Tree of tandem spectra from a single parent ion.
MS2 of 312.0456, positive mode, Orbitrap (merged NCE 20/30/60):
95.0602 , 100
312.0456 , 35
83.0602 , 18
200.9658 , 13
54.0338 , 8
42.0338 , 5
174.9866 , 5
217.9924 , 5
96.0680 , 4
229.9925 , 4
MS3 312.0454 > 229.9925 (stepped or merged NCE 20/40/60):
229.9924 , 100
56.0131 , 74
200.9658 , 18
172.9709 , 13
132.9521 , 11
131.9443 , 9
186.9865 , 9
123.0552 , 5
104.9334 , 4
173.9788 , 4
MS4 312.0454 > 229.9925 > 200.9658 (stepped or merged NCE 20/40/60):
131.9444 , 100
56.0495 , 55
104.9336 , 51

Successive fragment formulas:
C11H15BrN5O+ -(C4H6N2)-> C7H9BrN3O+ -(CH3N)-> C6H6BrN2O+
Question: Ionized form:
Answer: [M+H]+
Question: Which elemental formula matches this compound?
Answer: C11H14BrN5O
Question: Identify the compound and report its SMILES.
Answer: C(NC(=O)c1c(Br)c(C)nn1C)c1cnn(C)c1
Question: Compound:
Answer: 4-bromo-1,3-dimethyl-N-[(1-methyl-1H-pyrazol-4-yl)methyl]-1H-pyrazole-5-carboxamide
